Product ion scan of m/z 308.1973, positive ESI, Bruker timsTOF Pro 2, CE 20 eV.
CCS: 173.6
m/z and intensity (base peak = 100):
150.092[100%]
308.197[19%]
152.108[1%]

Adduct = [M+H]+
Neutral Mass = 307.1896
Precursor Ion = C16H26N3O3+
Fragments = 150.092 C9H12NO+
Formula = C16H25N3O3
Rdbe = 6
Groups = lactam; methoxy; tertiary amine; pyridine; piperazine
Smiles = COCCN1CCN(Cc2c(C)cc(OC)nc2C)CC1=O
